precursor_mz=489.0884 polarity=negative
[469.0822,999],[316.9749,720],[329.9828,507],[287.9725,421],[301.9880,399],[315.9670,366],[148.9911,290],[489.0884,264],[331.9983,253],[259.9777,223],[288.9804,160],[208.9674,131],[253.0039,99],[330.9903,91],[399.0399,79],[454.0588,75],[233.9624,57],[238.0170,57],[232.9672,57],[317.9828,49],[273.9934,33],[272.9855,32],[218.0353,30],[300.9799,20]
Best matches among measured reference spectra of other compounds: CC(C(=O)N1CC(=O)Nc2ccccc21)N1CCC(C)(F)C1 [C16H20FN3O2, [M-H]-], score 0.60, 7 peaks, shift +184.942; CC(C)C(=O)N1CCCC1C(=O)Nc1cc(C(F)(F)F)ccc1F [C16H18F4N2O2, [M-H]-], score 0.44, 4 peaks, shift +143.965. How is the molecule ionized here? [M-H]-. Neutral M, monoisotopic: 490.0975. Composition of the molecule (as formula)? C23H21Cl2FN4O3. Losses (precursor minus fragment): FH (hydrogen fluoride) to 469.0822. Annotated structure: C=CC(=O)N1CCC(Oc2cc3c(Nc4ccc(Cl)c(Cl)c4F)ncnc3cc2OC)CC1. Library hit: Poziotinib. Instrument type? Orbitrap ID-X, MSn scans merged into one pseudo-MS2. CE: stepped or merged NCE 20/30/40/60.
